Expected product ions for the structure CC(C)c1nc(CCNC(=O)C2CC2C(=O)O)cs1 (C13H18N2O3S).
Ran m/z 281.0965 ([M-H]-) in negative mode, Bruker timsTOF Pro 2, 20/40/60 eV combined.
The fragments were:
-----
281.0976 = 100 "C13H17N2O3S-"
237.1065 = 19 "C12H17N2OS-"
168.0498 = 5 "C8H10NOS-"
140.0540 = 17 "C7H10NS-"
128.0357 = 31 "C5H6NO3-"
84.0465 = 16 "C4H6NO-"
70.9965 = 29
-----
CCS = 170.0
